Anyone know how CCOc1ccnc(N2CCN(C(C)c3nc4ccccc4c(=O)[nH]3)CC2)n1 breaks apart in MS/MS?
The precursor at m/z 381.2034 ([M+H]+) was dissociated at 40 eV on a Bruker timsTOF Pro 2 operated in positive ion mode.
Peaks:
164.0820  999 = C8H10N3O+; 166.0978  873 = C8H12N3O+; 138.0665  806 = C6H8N3O+; 192.1135  642 = C10H14N3O+; 235.1559  601 = C12H19N4O+; 96.0811  89 = C6H10N+; 140.0823  88 = C6H10N3O+
